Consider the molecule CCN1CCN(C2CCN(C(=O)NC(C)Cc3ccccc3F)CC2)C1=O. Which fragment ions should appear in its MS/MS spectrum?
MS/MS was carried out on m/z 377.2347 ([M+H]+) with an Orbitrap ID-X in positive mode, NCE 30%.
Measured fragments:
224.1393/100.0
210.1276/8.1
198.1599/51.3
196.1079/4.9
187.0864/6.3
184.1119/16.9
181.1333/5.2
161.0708/13.1
153.1019/8.2
149.0709/2.8
115.0862/33.3
84.0805/17.2
